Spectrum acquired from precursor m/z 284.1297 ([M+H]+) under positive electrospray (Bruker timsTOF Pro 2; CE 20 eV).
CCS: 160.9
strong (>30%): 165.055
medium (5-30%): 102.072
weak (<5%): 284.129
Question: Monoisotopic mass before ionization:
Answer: 283.1220
Question: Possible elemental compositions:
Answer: C14H18FNO4 (+1.5 ppm), C15H14FN5 (-3.2 ppm), C17H17NO3 (+5.6 ppm), C14H21NO3S (-6.3 ppm), C9H21N3O5S (+7.9 ppm); 23 CHNOPSFCl formulas within 10 ppm
Question: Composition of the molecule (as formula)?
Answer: C14H18FNO4
Question: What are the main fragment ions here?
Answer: 165.055 C9H9O3+, 102.072 C5H9FN+
Question: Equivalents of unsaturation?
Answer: 6
Question: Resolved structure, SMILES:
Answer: COc1cccc(C(=O)N2CC(F)CC2CO)c1OC
Question: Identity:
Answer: [(2S,4S)-1-(2,3-dimethoxybenzoyl)-4-fluoropyrrolidin-2-yl]methanol
